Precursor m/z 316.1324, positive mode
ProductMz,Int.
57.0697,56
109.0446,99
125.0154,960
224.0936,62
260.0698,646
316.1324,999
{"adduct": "[M+H]+", "neutral_mass": "315.1259", "formula": "C21H17NO2", "smiles": "O=C1C2C(C(=O)N1c1ccc3ccccc3c1)C1C=CC2C12CC2", "instrument": "Orbitrap ID-X", "collision_energy": "stepped or merged NCE 20/45/60"}
